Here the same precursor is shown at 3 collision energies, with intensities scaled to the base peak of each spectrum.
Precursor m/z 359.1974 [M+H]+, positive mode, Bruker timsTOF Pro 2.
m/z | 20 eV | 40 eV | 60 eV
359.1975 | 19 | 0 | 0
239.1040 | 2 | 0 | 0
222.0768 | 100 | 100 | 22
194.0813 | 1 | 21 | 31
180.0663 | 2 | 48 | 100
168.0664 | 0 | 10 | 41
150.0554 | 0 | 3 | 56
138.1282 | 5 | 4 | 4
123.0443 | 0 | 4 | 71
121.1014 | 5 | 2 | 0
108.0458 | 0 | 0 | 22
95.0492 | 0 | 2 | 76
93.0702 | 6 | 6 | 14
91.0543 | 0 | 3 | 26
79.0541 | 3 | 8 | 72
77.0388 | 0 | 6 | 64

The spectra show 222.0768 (C11H12NO4+) as the strongest signal at low energy, with 180.0663 (C9H10NO3+) taking its place at high energy.
1. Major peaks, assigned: 222.0768 C11H12NO4+; 194.0813 C10H12NO3+; 180.0663 C9H10NO3+; 168.0664 C8H10NO3+; 150.0554 C8H8NO2+; 123.0443 C7H7O2+; 108.0458 C6H6NO+; 95.0492 C6H7O+
2. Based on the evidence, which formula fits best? C20H26N2O4
3. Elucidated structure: C(CN1C(=O)C2C3CCC(O3)C2C1=O)C(=O)N1CC(C2CC2)C1C1CC1
